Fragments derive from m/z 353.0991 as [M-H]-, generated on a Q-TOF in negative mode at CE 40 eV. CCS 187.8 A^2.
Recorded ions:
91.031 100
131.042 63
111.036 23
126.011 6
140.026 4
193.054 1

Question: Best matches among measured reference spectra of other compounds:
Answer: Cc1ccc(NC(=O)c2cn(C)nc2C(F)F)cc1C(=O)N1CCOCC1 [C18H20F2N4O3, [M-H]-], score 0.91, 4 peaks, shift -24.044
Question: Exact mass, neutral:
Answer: 354.1059
Question: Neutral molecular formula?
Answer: C16H17ClF2N4O
Question: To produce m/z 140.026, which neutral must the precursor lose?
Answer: C11H13ClFN
Question: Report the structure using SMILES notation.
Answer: Cn1cc(C(=O)NC2CCN(c3ccc(Cl)cc3)C2)c(C(F)F)n1
